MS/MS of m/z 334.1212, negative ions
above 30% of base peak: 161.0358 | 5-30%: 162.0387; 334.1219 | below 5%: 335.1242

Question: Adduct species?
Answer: [M-H]-
Question: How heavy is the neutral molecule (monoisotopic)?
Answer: 335.1281
Question: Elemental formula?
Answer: C16H18FN3O4
Question: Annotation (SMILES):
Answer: O=C(CCn1c(=O)[nH]c(=O)c2ccccc21)N1CC(F)CC1CO
Question: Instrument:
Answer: Bruker timsTOF Pro 2
Question: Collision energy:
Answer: stepped 20/40/60 eV
Question: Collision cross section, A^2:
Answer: 170.2
